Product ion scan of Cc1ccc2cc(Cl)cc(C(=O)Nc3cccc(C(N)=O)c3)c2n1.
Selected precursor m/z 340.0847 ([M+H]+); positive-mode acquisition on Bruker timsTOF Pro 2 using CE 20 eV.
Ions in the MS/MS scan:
204.022 100 C11H7ClNO+
222.032 16
322.074 6 C18H13ClN3O+
340.085 23 C18H15ClN3O2+
Ion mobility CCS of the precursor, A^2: 182.5
